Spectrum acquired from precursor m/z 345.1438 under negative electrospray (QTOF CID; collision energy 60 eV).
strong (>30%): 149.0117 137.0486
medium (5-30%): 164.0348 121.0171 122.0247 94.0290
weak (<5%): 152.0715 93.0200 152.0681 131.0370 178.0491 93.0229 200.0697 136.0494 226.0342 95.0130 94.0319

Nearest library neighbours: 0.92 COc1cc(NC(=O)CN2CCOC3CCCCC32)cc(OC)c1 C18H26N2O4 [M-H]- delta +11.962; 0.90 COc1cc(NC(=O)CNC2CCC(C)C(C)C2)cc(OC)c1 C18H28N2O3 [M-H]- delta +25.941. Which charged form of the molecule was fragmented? [M-H]-. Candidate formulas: C16H21F3N2O3 (+1.9 ppm), C13H26Cl2F2N4 (+2.4 ppm), C20H24FO2P (+3.7 ppm), C12H28FN2O4PS (+5.6 ppm); 67 CHNOPSFCl formulas within 10 ppm. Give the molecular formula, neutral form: C16H21F3N2O3. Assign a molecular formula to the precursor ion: C16H20F3N2O3-. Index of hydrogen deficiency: 6. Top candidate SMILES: c1(OC)cc(NC(=O)CN2CCCC(C(F)(F)F)C2)cc(OC)c1.
